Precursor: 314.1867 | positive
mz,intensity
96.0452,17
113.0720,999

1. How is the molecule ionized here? [M+H]+
2. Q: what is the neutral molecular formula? C18H23N3O2
3. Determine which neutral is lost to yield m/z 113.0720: C13H15NO
4. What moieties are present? urea; benzene ring
5. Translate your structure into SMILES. Cc1cc(CNC(=O)NCC2(Cc3ccccc3)CCC2)no1
6. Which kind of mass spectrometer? Bruker timsTOF Pro 2
7. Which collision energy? 20 eV
8. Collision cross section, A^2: 256.0
